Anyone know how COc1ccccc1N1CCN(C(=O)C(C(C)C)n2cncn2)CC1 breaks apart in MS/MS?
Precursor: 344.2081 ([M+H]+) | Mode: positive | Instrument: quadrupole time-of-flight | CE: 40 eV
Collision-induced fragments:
peak_list = [
    (219.1132, 100, "C12H15N2O2+"),
    (193.1342, 68, "C11H17N2O+"),
    (150.0918, 68, "C9H12NO+"),
    (190.1108, 45, "C9H12N5+"),
    (191.1184, 39, "C11H15N2O+"),
    (149.0839, 24, "C7H9N4+"),
    (134.0611, 22, "C8H8NO+"),
    (136.0763, 21, "C8H10NO+"),
    (177.1030, 20, "C10H13N2O+"),
    (221.1402, 17, "C11H17N4O+"),
    (152.1075, 15, "C9H14NO+"),
    (163.0873, 15, "C9H11N2O+")
]
Collision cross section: 181.6
